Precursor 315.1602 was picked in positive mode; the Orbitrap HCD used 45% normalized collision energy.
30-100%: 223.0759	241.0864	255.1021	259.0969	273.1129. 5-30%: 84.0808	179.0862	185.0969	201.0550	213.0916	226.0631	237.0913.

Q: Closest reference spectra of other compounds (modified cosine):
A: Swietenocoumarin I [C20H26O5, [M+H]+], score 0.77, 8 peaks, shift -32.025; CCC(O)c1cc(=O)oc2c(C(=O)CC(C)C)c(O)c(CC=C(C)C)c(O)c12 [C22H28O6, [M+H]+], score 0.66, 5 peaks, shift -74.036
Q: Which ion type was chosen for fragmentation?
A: [M+H]+
Q: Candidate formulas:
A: C14H25F3O2S (+0.6 ppm), C19H22O4 (+3.5 ppm), C10H27N4O3PS (-3.9 ppm), C11H27ClN4O2S (-4.5 ppm), C9H20F2N6O4 (+4.8 ppm); 19 CHNOPSFCl formulas within 5 ppm
Q: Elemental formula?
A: C19H22O4
Q: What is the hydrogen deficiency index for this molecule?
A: 9
Q: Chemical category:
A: Coumarins and derivatives / Furanocoumarins
Q: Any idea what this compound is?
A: Rutamarin alcohol
Q: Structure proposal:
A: C=CC(C)(C)c1cc2cc3c(cc2oc1=O)OC(C(C)(C)O)C3
